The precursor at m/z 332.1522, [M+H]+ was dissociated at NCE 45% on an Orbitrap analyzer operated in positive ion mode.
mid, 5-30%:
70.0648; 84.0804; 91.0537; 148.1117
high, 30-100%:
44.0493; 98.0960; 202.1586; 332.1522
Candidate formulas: C17H22N3O2P (-0.1 ppm), C13H27F2NO2S2 (-0.6 ppm), C18H22ClN3O (-0.7 ppm), C14H23FN3O3P (-3.6 ppm); 19 CHNOPSFCl formulas within 5 ppm. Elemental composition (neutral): C18H22ClN3O. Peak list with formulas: 202.1586 C14H20N+, 98.0960 C6H12N+, 44.0493 C2H6N+. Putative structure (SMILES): Clc1cnc(OC2CCN(CCCc3ccccc3)CC2)nc1.
